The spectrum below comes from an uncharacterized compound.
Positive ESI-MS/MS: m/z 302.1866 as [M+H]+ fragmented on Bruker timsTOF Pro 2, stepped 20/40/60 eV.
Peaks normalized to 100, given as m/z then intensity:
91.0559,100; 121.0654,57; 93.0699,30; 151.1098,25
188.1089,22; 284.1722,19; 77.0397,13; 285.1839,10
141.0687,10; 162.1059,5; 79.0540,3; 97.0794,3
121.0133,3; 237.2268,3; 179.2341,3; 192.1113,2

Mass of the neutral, [M+H]+ basis: 302.1866 - 1.0073 = 301.1793 Da
15 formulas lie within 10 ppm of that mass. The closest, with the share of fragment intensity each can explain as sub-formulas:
C17H23N3O2 +1.0 ppm, 81%
C14H24FN3O3 -2.8 ppm, 79%
C10H20FN9O +6.1 ppm, 79%
C13H19N9 +9.9 ppm, 75%
Formula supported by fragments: C17H23N3O2, +1.0 ppm, RDBE 8.
Diagnostic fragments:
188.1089 C12H14NO+, loss of C5H10N2O
121.0654 C8H9O+, loss of C9H15N3O
93.0699 C7H9+, loss of C10H15N3O2
91.0559 C7H7+, loss of C10H17N3O2; benzyl/tropylium
77.0397 C6H5+, loss of C11H19N3O2; phenyl
Output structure Cc1c(C2OCCC2NCc2ccc(CO)cc2)cnn1C, formula C17H23N3O2.
